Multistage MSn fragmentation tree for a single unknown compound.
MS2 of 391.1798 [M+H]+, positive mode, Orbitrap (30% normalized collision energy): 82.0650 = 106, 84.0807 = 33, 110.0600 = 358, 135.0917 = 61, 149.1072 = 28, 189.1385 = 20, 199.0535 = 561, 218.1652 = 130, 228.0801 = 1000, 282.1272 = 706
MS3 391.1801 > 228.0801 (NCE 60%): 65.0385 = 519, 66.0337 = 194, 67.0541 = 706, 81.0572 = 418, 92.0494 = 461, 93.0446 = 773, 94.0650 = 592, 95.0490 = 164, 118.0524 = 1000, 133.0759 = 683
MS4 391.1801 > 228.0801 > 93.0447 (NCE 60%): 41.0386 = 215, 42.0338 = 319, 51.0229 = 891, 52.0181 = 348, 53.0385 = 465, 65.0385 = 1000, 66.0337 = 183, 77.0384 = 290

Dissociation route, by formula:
C19H27N4O3S+ -(C10H13NO)-> C9H14N3O2S+ -(C4H9NO2S)-> C5H5N2+
{"formula": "C19H26N4O3S", "smiles": "c1(OC2CCN(S(=O)(=O)c3c4c(nn3C)CCCC4)CC2)ncccc1C"}
